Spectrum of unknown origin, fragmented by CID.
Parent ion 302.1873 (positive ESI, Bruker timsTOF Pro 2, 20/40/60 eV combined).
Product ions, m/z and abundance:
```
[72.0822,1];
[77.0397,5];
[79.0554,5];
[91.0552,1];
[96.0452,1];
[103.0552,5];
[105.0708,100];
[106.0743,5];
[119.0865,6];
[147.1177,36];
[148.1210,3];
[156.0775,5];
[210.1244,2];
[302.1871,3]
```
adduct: [M+H]+
formula: C17H23N3O2
smiles: Cc1cc(CNC(=O)NC(c2ccccc2C)C(C)C)on1
name: 3-[(3-methyl-1,2-oxazol-5-yl)methyl]-1-[2-methyl-1-(2-methylphenyl)propyl]urea
